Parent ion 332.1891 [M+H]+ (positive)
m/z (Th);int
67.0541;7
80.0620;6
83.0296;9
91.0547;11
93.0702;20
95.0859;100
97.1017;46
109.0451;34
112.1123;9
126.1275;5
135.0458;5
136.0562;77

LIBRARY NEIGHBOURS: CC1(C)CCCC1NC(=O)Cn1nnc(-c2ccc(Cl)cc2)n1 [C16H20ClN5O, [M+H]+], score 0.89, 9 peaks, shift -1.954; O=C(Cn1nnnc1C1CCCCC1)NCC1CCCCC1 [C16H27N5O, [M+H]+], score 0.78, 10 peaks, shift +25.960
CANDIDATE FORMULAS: C17H22FN5O (+3.0 ppm), C17H25N5S (-3.8 ppm), C14H26FN5OS (-7.2 ppm); 23 CHNOPSFCl formulas within 10 ppm
FORMULA: C17H22FN5O
FRAGMENTS: 109.0451 C7H6F+, 97.1017 C7H13+, 95.0859 C7H11+
SMILES: C1CC(NC(=O)Cn2nnc(-c3ccc(F)c(C)c3)n2)CCC1C
INSTRUMENT: Bruker timsTOF Pro 2
COLLISION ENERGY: 60 eV
CCS: 191.5
